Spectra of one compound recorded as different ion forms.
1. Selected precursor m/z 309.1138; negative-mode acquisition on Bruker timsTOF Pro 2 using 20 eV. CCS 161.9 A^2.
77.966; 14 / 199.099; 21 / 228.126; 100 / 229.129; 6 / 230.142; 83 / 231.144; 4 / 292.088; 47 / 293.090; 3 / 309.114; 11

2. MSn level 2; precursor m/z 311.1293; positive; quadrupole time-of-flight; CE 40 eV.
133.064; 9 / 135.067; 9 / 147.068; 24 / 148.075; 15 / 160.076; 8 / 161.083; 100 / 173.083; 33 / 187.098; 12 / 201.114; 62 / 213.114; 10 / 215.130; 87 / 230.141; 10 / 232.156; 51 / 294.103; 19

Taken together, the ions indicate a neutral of 310.1211 from 309.1138 as [M-H]-, 310.1220 from 311.1293 as [M+H]+.
Based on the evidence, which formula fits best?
C12H18N6O2S
Interpreted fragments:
from the [M+H]+ precursor, 232.156 C12H18N5+; 215.130 C12H15N4+; 201.114 C11H13N4+; 173.083 C9H9N4+; 161.083 C8H9N4+
What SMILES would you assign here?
NS(=O)(=O)NCC1CCCN(c2ncnc3[nH]ccc23)C1
